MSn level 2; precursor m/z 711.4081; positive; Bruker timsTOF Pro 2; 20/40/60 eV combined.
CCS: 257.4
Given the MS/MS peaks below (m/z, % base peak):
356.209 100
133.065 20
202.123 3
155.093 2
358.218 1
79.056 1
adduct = [2M+H]+
neutral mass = 355.2008
formula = C19H25N5O2
fragments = 356.209 C19H26N5O2+, 133.065 C9H9O+
rdbe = 10
smiles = CCc1ccccc1C(=O)N1CCC(N(C)Cc2cc(=O)[nH]c(N)n2)C1
